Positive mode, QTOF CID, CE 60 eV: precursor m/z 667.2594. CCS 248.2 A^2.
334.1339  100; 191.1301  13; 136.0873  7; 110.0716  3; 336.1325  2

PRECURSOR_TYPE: [2M+H]+
What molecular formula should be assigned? C15H19N5O2S
For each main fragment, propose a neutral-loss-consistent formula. 191.1301 C10H15N4+; 136.0873 C7H10N3+; 110.0716 C5H8N3+
What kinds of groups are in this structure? sulfonamide; pyridine; piperidine
What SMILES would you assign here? O=S(=O)(c1cccnc1)N1CCC(c2nnc3n2CCC3)CC1
Compound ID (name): 3-[(4-{5H,6H,7H-pyrrolo[2,1-c][1,2,4]triazol-3-yl}piperidin-1-yl)sulfonyl]pyridine
